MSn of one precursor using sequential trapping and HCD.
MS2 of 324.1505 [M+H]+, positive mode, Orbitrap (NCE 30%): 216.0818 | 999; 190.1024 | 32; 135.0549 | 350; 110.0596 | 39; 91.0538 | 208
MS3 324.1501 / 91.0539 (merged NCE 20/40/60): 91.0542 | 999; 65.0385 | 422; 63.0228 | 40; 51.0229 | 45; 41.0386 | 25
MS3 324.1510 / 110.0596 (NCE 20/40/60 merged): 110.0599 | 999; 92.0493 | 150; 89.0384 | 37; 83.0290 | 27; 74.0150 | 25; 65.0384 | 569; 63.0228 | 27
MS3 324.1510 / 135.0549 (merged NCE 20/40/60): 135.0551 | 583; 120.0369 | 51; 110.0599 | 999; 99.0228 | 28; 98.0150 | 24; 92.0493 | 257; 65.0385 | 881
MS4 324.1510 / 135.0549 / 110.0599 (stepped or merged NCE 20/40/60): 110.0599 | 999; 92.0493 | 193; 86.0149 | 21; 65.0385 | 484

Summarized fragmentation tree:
C19H19FN3O+, minus C12H12FN gives C7H7N2O+
Elemental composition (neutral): C19H18FN3O
Candidate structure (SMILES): CCn1cc(-c2ccc(F)cc2)cc1C(=O)NCc1ccccn1
Structure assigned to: 1-ETHYL-4-(4-FLUOROPHENYL)-N-[(PYRIDIN-2-YL)METHYL]-1H-PYRROLE-2-CARBOXAMIDE
